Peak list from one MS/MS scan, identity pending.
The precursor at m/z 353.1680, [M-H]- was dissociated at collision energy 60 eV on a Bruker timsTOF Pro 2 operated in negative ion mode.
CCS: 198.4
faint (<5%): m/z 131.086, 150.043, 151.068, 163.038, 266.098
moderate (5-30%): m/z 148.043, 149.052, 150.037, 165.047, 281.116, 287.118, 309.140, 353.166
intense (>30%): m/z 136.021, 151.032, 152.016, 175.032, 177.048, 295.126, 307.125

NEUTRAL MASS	354.1744
FORMULA	C21H23FN2O2
RDBE	11
GROUPS	amide, aniline nitrogen, benzene ring, morpholine, aryl fluoride
SMILES	c12cc(C(=O)Nc3cc(F)cc(N4CCOCC4)c3)ccc1CCCC2
